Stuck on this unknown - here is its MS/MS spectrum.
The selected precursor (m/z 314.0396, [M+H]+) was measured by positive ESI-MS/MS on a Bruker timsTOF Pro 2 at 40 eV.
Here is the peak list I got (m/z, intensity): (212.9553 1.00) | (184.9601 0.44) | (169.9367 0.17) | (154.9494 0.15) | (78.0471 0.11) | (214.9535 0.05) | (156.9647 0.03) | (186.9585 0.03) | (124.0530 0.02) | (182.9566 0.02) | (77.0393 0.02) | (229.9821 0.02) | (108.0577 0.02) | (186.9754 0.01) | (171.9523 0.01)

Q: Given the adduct [M+H]+, what is the neutral mass? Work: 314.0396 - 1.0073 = 313.0323 Da.
Allowing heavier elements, C13H16BrNO3 fits at +3.1 ppm (RDBE 6).
Observed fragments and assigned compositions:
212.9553 C8H6BrO2+, loss of C5H11NO
184.9601 C7H6BrO+, loss of C6H11NO2
169.9367 C6H3BrO+, loss of C7H14NO2
154.9494 C6H4Br+, loss of C7H13NO3
78.0471 C6H6+, loss of C7H11BrNO3
Interpreted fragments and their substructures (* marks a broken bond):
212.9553 *C(=O)c1cc(OC)ccc1Br
184.9601 *c1cc(OC)ccc1Br
169.9367 *Oc1ccc(Br)c(*)c1
154.9494 *c1ccc(Br)c(*)c1
Hence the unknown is COc1ccc(Br)c(C(=O)NC2CCOC2C)c1, corresponding to C13H16BrNO3.
Stereochemistry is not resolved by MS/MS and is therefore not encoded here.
